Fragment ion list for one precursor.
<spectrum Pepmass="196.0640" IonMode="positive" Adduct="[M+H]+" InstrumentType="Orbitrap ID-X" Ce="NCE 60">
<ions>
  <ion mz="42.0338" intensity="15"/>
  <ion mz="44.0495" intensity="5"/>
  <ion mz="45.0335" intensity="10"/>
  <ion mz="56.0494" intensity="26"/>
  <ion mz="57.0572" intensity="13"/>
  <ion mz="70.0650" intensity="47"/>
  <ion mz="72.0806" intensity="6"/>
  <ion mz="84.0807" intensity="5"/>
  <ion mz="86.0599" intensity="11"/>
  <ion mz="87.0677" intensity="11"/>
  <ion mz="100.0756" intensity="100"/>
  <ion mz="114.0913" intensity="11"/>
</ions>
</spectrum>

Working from [M+H]+: M = 196.0640 - 1.0073 = 195.0567 Da.
For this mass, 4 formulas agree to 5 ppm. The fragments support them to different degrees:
C6H13NO4S +1.0 ppm, 100%
C9H10ClN3 +2.0 ppm, 45%
C5H11FN3O2P -2.9 ppm, 96%
C6H11ClFN3O -3.8 ppm, 100%
Coverage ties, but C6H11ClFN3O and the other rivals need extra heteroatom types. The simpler C6H13NO4S is right (+1.0 ppm; RDBE 1).
How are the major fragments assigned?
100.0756 C5H10NO+, loss of CH4O3S; methylene-morpholinium
87.0677 C4H9NO+, loss of C2H5O3S
86.0599 C4H8NO+, loss of C2H6O3S
70.0650 C4H8N+, loss of C2H6O4S
57.0572 C3H7N+, loss of C3H7O4S
56.0494 C3H6N+, loss of C3H8O4S
42.0338 C2H4N+, loss of C4H10O4S
Substructures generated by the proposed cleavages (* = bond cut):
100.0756 *CN1CCOCC1
87.0677 *N1CCOCC1
86.0599 *N1CCOCC1
Structural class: Organoheterocyclic compounds > Oxazinanes > Morpholines
Result: MES | C6H13NO4S | OS(=O)(=O)CCN1CCOCC1
